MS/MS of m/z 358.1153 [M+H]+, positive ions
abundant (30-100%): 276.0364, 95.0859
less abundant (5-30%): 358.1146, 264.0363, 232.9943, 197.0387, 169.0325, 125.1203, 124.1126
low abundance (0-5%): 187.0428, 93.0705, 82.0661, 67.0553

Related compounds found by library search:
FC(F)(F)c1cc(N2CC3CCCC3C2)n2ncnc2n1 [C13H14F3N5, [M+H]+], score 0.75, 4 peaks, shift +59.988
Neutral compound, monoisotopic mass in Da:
357.1069
Chemical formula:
C16H23NO4S2
Structure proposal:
Cc1ccc(S(C)(=O)=O)cc1S(=O)(=O)N(C)CC1CC=CCC1
MS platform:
Bruker timsTOF Pro 2
CE:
20 eV
